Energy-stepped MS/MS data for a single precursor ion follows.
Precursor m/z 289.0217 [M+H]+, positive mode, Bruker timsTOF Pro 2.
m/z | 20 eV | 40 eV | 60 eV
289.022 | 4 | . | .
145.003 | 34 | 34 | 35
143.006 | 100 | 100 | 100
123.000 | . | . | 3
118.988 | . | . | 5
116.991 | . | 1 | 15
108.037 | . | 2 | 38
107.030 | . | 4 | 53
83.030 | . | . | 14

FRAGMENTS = 143.006 C7H5ClF+; 108.037 C7H5F+; 107.030 C7H4F+
FORMULA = C11H10ClFN2O2S
SMILES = CS(=O)(=O)c1nccn1Cc1ccc(F)cc1Cl
